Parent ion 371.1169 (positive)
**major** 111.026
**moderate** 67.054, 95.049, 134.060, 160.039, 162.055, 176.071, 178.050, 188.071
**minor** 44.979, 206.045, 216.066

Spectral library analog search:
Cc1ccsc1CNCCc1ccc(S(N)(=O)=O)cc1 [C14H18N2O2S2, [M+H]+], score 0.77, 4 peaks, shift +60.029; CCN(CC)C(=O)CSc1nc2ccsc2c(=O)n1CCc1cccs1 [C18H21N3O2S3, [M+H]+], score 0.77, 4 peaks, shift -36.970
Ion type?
[M+H]+
Neutral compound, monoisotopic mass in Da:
370.1100
Formula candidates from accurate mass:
C16H20F2N4S2 (-0.3 ppm), C18H18N4O3S (-0.9 ppm), C11H12F6N8 (+1.9 ppm), C14H21ClF2N2O5 (-2.9 ppm); 60 CHNOPSFCl formulas within 5 ppm
Empirical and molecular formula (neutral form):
C18H18N4O3S
Annotate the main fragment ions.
111.026 C6H7S+, 95.049 C6H7O+
Structure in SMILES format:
Cc1c(C(=O)NC(C)c2ccsc2)nnn1-c1ccc2c(c1)OCCO2
Instrument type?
Orbitrap ID-X
CE:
NCE 60%
